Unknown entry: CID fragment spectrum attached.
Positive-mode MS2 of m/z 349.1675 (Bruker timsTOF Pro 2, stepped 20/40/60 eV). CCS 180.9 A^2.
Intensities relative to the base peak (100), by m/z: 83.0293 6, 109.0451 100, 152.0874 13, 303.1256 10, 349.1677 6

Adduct [M+H]+ -> M = 349.1675 - 1.0073 = 348.1602 Da
Mass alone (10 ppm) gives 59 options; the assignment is C17H21FN4O3, error +1.3 ppm, RDBE 9.
Can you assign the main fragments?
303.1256 C15H16FN4O2+, loss of ethanol (C2H6O)
152.0874 C9H11FN+, loss of C8H11N3O3
109.0451 C7H6F+, loss of C10H16N4O3; fluorobenzyl
Candidate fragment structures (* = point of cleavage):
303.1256 *C(=O)c1cnn(C)c1NC(=O)CN(C)Cc1ccc(F)cc1
152.0874 *CN(C)Cc1ccc(F)cc1
109.0451 *Cc1ccc(F)cc1
Everything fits Fc1ccc(CN(C)CC(=O)Nc2c(C(=O)OCC)cnn2C)cc1, a C17H21FN4O3 molecule.
